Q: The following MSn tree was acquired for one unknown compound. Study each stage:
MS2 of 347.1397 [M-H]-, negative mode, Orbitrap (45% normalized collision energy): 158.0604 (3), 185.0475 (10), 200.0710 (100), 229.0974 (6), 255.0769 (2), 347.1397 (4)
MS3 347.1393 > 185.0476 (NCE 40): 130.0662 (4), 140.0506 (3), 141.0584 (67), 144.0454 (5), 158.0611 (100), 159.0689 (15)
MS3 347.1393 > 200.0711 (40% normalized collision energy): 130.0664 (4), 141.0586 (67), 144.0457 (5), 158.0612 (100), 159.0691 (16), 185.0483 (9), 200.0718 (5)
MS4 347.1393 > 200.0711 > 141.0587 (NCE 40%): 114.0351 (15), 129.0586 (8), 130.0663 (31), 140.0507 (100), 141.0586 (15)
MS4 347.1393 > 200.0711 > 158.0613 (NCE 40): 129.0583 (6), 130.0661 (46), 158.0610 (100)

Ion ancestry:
C21H19N2O3- -(C10H12NO)-> C11H7NO2-
C21H19N2O3- -(C9H9NO)-> C12H10NO2- -(C2H3O2)-> C10H7N-
C21H19N2O3- -(C9H9NO)-> C12H10NO2- -(C2H2O)-> C10H8NO-
FORMULA	C21H20N2O3
SMILES	COC(=O)c1ccc2[nH]c3c(c2c1)CCN(C(=O)Cc1ccccc1)C3
